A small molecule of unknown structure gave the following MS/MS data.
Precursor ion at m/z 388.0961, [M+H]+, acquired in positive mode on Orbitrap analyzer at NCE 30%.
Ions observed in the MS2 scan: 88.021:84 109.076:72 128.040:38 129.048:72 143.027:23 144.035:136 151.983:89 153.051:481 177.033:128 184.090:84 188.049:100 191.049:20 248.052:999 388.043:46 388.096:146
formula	C16H19F2N3O2S2
smiles	Cc1nc(S(=O)(=O)N2CCSC(c3cc(F)ccc3F)CC2)cn1C
